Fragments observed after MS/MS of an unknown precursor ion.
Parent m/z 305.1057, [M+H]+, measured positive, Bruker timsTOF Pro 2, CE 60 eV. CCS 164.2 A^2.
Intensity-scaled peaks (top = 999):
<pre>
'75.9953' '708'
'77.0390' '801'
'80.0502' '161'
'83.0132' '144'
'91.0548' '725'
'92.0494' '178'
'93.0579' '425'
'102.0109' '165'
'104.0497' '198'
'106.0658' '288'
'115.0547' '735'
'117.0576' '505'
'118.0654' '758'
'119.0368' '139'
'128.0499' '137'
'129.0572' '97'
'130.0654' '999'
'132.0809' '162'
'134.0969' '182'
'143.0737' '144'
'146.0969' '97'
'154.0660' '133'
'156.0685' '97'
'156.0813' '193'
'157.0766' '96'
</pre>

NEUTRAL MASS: 304.0979
FORMULA: C16H17ClN2O2
SMILES: C=CCN(C(=O)CCc1c(C)noc1Cl)c1ccccc1
